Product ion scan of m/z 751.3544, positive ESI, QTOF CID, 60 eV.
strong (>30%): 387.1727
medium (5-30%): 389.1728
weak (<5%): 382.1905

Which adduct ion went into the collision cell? [2M+Na]+
Neutral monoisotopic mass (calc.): 364.1821
Which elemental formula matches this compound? C19H28N2O3S
What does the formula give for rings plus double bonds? 7
